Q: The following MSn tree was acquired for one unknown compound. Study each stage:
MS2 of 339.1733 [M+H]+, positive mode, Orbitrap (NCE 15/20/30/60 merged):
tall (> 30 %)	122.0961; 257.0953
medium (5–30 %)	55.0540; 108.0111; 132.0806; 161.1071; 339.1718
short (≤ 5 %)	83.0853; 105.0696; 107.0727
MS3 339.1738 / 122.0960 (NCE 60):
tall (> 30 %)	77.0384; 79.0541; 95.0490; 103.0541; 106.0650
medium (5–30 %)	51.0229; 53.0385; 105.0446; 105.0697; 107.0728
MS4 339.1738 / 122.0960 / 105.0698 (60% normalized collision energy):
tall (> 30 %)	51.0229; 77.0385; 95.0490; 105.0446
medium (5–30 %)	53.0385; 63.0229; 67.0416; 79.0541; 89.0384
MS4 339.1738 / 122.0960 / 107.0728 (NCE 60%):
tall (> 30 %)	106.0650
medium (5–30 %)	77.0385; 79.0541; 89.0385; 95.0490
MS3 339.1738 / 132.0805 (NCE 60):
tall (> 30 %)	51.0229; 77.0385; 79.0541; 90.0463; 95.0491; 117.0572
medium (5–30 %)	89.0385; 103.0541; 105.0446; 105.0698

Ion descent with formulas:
C17H27N2O3S+, minus C9H15NO3S gives C8H12N+, minus H3N gives C8H9+
C17H27N2O3S+, minus C9H15NO3S gives C8H12N+, minus CH3 gives C7H9N+
C17H27N2O3S+, minus C8H17NO3S gives C9H10N+
State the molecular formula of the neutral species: C17H26N2O3S
Q: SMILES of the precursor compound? Cc1ccc(C)c(NC(=O)CN(C2CCCCC2)S(C)(=O)=O)c1
